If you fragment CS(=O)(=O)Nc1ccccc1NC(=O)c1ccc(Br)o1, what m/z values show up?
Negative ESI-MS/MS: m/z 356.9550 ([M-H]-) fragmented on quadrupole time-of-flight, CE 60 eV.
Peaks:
S [> 30 %]:
78.9197 133.0398
M [5–30 %]:
63.9639 78.9863
W [≤ 5 %]:
116.0378 134.0358
